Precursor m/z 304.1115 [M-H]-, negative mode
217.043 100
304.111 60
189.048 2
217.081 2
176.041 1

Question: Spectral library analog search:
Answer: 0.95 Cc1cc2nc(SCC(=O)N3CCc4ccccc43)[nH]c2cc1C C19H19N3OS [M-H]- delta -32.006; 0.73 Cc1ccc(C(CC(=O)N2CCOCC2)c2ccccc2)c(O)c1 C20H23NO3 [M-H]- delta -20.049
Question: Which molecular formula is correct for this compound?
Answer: C15H19N3O2S
Question: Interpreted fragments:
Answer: 217.043 C11H9N2OS-
Question: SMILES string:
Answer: Cc1ccc2[nH]c(SCC(=O)N3CCOCC3)nc2c1C
Question: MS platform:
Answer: Orbitrap ID-X
Question: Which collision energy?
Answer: 20% (normalized)
